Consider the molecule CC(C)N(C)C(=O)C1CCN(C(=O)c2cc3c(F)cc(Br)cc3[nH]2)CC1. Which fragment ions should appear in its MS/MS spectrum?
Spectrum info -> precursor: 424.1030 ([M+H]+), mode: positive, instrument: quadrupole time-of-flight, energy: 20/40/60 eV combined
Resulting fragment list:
74.096	22	C4H12N+
84.081	26	C5H10N+
112.076	74	C6H10NO+
185.166	47	C10H21N2O+
211.145	100	C11H19N2O2+
239.946	50	C9H4BrFNO+
424.104	50	C19H24BrFN3O2+
CCS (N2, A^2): 194.8
